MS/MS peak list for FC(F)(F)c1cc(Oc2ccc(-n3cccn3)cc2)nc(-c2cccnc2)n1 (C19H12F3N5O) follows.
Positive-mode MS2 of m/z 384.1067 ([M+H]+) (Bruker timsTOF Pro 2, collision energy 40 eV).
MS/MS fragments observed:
strong (>30%): 384.107
medium (5-30%): 143.061 198.041 247.099 357.098
weak (<5%): 106.029 115.055 116.050 220.089 224.044 225.037 316.073 317.078 343.084 356.103
